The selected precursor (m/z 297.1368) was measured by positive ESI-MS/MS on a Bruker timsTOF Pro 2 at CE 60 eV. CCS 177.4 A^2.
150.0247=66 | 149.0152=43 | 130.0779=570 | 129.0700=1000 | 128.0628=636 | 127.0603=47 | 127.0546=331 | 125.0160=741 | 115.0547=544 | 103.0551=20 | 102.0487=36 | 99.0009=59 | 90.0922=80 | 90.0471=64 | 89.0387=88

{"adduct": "[M+H]+", "candidate_formulas": "C12H24O6S (+0.6 ppm), C15H21ClN2O2 (+1.2 ppm), C11H22FN2O4P (-2.0 ppm); 29 CHNOPSFCl formulas within 10 ppm", "formula": "C15H21ClN2O2", "fragments": "129.0700 C10H9+; 128.0628 C10H8+; 125.0160 C7H6Cl+", "groups": "alcohol, urea, benzene ring, aryl chloride", "smiles": "CCC(CO)NC(=O)NC1CC(c2ccc(Cl)cc2)C1"}
